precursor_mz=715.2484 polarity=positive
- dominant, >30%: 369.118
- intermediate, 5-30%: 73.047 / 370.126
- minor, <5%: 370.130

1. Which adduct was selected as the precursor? [2M+Na]+
2. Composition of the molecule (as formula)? C19H17F3N2O
3. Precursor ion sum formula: C38H34F6N4NaO2+
4. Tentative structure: CC(NC(=O)Cc1c[nH]c2ccccc12)c1ccc(C(F)(F)F)cc1
5. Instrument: Bruker timsTOF Pro 2
6. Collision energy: 60 eV
7. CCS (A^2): 249.3
